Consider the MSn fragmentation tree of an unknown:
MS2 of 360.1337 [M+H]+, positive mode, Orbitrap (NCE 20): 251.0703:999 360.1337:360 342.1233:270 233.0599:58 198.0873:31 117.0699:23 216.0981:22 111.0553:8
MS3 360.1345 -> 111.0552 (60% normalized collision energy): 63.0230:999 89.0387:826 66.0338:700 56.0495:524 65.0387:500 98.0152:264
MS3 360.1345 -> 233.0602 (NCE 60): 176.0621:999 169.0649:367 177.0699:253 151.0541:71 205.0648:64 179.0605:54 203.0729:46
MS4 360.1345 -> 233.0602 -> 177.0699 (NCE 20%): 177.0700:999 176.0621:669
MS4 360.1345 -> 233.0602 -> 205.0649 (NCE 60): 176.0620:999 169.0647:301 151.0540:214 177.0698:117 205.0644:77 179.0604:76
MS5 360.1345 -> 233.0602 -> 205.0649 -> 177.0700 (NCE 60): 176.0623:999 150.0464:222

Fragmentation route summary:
C21H18N3O3+ -(C5H9N3O)-> C16H9O2+ -(C2O2)-> C14H9+
C21H18N3O3+ -(C5H9N3O)-> C16H9O2+ -(CO)-> C15H9O+ -(CO)-> C14H9+
FORMULA: C21H17N3O3
SMILES: c1cccc(C2Cc3cc(C(=O)NCc4ncccn4)ccc3C(=O)O2)c1
